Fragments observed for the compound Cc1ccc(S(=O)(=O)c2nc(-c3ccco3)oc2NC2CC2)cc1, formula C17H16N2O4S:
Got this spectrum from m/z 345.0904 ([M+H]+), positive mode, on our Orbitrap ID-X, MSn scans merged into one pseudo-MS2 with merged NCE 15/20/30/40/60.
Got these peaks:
high, over 30% at m/z 139.0209 [C7H7OS+] 91.0541 [C7H7+] 65.0384 95.0126 106.0286 [C6H4NO+] 190.0734 [C10H10N2O2+] 111.0261 [C6H7S+] 189.0657 [C10H9N2O2+].
mid, 5 to 30% at m/z 67.0540 69.0571 345.0897 [C17H17N2O4S+] 134.0235 [C7H4NO2+].
